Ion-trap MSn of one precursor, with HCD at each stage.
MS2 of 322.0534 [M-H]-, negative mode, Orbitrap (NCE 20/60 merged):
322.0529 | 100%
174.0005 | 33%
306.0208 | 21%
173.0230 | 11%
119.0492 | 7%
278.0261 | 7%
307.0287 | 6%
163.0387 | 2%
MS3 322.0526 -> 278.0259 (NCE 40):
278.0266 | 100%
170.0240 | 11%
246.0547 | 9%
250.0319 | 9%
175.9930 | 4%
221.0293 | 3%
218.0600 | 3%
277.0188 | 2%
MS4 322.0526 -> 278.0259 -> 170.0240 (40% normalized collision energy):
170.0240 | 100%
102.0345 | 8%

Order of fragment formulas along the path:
C18H12NO3S- -(C2H4O)-> C16H8NO2S-
Suggest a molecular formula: C18H13NO3S
Structure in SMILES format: CCc1cc2c(=O)c(-c3nc4ccccc4s3)coc2cc1O
